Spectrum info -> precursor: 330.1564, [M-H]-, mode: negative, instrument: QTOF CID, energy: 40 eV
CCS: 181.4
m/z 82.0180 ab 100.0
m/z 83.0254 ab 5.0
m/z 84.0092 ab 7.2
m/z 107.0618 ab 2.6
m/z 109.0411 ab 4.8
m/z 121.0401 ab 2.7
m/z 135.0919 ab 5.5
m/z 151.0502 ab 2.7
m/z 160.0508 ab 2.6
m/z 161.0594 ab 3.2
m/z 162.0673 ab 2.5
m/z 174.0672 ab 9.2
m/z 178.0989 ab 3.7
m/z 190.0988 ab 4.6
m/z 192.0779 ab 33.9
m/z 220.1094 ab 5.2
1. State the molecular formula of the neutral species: C16H21N5O3
2. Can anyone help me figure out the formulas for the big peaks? 220.1094 C11H14N3O2-, 192.0779 C9H10N3O2-, 190.0988 C10H12N3O-, 174.0672 C9H8N3O-, 135.0919 C8H11N2-, 109.0411 C5H5N2O-, 84.0092 C3H2NO2-, 83.0254 C3H3N2O-
3. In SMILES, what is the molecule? O=C(NC1COCC1Oc1cn[nH]c1)c1cn(CC)nc1C1CC1
